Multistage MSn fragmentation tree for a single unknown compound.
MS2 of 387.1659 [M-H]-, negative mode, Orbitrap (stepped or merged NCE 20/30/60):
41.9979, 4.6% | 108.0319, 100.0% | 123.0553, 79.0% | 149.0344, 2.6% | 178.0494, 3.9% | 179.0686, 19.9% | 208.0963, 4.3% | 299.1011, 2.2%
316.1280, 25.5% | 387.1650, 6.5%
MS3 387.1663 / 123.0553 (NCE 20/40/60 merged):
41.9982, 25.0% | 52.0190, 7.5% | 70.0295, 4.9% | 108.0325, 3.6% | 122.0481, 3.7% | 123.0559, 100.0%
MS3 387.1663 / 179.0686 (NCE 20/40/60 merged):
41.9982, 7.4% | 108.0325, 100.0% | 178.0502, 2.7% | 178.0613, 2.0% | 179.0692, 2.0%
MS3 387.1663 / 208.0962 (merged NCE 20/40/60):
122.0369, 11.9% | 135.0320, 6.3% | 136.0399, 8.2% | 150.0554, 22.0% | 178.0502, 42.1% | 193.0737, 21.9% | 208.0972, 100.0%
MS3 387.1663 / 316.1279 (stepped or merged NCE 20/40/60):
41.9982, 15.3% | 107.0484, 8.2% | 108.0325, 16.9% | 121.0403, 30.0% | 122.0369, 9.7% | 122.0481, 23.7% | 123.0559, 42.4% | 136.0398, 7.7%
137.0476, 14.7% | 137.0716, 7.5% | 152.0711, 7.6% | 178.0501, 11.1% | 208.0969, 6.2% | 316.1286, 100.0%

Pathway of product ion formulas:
C19H23N4O5-, minus C10H11O3 gives C9H12N4O2-
C19H23N4O5-, minus C3H5NO gives C16H18N3O4-
formula	C19H24N4O5
name	N-[(3,5-DIMETHOXYPHENYL)METHYL]-2-({5-[(ETHYLCARBAMOYL)AMINO]PYRIDIN-2-YL}OXY)ACETAMIDE
smiles	O(CC(=O)NCc1cc(OC)cc(OC)c1)c1ccc(NC(=O)NCC)cn1
